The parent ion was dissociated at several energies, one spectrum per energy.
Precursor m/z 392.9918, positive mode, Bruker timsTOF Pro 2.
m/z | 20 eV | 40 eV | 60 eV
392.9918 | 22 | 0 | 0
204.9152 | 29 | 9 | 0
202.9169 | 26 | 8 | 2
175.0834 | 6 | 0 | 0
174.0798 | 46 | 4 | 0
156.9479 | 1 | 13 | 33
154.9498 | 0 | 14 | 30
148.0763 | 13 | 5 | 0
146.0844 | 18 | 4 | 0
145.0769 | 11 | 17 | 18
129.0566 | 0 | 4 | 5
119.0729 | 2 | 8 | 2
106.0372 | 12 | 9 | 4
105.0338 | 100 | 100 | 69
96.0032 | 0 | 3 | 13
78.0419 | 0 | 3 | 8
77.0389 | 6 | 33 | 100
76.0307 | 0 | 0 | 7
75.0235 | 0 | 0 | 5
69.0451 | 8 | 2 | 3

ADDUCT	[M+H]+
FRAGMENTS	202.9169 C6H4BrOS+, 174.0798 C10H10N2O+, 154.9498 C6H4Br+, 146.0844 C9H10N2+, 145.0769 C9H9N2+, 96.0032 C5H4S+, 77.0389 C6H5+
FORMULA	C16H13BrN2O3S
SMILES	Cc1noc(-c2ccccc2)c1NS(=O)(=O)c1cccc(Br)c1
